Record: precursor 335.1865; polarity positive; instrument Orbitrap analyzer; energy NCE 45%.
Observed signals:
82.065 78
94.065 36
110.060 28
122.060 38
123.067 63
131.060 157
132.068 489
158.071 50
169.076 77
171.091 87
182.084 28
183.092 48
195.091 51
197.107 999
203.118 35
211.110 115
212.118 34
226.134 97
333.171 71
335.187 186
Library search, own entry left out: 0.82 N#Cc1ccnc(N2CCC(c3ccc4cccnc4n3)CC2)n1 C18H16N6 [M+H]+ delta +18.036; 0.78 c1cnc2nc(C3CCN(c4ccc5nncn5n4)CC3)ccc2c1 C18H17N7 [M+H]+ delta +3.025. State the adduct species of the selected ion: [M+H]+. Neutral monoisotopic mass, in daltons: 334.1794. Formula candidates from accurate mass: C20H22N4O (-0.4 ppm), C17H31FOS2 (-2.4 ppm), C17H23FN4O2 (-3.8 ppm), C13H19FN10 (+4.2 ppm); 17 CHNOPSFCl formulas within 5 ppm. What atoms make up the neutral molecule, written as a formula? C20H22N4O. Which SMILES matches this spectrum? Cn1ccc(CN2CCC(c3ccc4cccnc4n3)CC2)cc1=O.
